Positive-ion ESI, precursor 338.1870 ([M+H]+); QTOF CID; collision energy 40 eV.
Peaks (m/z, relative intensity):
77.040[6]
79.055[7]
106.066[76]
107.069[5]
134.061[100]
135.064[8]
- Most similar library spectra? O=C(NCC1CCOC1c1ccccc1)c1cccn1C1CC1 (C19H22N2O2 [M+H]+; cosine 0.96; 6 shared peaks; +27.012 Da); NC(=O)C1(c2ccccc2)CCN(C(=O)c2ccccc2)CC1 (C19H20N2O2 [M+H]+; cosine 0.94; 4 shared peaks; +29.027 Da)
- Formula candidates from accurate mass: C20H23N3O2 (+2.1 ppm), C19H28ClNO2 (-3.4 ppm), C17H27ClF3N (+3.9 ppm), C16H29ClFNO3 (-6.8 ppm), C13H28N3O5P (+9.1 ppm); 30 CHNOPSFCl formulas within 10 ppm
- what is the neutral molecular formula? C20H23N3O2
- Which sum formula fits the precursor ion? C20H24N3O2+
- Major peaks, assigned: 134.061 C8H8NO+; 106.066 C7H8N+; 79.055 C6H7+; 77.040 C6H5+
- Degree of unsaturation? 11
- Give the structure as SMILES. CC(=O)N1CC(C)CN(C(=O)c2ccc(C)nc2C)c2ccccc21
